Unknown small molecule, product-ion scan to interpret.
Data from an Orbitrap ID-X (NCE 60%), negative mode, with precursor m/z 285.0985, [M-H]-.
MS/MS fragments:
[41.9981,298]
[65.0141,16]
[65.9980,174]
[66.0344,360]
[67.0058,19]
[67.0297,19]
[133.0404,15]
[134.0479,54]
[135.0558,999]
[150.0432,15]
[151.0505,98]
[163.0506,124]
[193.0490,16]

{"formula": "C14H14N4O3", "smiles": "O=C(NOCc1cccnc1)c1cc(=O)[nH]c(C2CC2)n1"}
